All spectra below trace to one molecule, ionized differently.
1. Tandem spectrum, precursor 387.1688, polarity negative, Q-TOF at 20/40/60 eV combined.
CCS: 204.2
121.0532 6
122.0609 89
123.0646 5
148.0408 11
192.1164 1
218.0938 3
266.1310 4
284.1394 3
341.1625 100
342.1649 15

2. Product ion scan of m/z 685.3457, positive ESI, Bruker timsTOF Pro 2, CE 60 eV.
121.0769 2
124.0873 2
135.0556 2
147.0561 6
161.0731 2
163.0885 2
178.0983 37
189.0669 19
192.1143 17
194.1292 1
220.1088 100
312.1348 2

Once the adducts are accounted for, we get 342.1706 from 387.1688 as [M+HCOO]-; 342.1692 from 685.3457 as [2M+H]+.
{"formula": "C18H22N4O3", "fragments": "from the [2M+H]+ precursor, 220.1088 C11H14N3O2+, 192.1143 C10H14N3O+, 189.0669 C10H9N2O2+, 178.0983 C9H12N3O+, 147.0561 C8H7N2O+", "smiles": "Cc1ccc(O)c(NC(=O)C2CCC(=O)N(C)C2c2cnn(C)c2)c1"}
